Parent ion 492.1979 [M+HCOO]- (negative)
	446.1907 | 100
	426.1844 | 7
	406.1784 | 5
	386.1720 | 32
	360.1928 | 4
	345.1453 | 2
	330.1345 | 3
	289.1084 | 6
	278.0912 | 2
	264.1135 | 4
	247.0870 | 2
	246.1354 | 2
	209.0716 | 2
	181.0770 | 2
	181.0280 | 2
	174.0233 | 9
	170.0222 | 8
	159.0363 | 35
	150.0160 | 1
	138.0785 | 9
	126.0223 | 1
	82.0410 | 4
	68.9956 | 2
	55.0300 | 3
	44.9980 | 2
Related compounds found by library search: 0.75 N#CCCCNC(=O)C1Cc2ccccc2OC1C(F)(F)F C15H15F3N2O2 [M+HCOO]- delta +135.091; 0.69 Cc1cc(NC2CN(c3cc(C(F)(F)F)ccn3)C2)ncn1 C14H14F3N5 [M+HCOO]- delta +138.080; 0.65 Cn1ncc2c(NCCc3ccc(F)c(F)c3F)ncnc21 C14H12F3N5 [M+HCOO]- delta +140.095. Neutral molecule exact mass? 447.1994. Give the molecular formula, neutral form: C21H24F3N7O. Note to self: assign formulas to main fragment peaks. 446.1907 C21H23F3N7O-; 386.1720 C21H20N7O-; 159.0363 C9H4FN2-. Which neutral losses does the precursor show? CH2O2 (formic acid from the adduct) to 446.1907. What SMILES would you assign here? C(#N)c1ccc(CNC(=O)C2CCCC(Nc3nc(C)nc(NC)n3)C2)c(C(F)(F)F)c1. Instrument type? Orbitrap ID-X, MSn scans merged into one pseudo-MS2. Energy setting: NCE 15/20/40/60 merged.
